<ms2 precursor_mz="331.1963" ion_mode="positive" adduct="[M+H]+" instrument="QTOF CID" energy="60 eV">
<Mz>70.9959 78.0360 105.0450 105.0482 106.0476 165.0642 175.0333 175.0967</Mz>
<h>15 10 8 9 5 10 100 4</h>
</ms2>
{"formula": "C18H26N4S", "smiles": "CC1(C)CC(NCc2csc(-c3ccccn3)n2)CC(C)(C)N1"}
